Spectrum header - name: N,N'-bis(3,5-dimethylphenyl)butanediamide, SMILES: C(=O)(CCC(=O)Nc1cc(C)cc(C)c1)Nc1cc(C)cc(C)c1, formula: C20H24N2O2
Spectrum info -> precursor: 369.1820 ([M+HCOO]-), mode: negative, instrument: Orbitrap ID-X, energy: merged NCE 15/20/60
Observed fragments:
│ M/Z │ INTENSITY │ Ion │
│ 44.9977 │ 0.05 │  │
│ 61.9878 │ 0.03 │  │
│ 120.0812 │ 0.59 │ C8H10N- │
│ 174.0916 │ 0.30 │ C11H12NO- │
│ 202.0864 │ 1.00 │ C12H12NO2- │
│ 323.1753 │ 0.49 │ C20H23N2O2- │
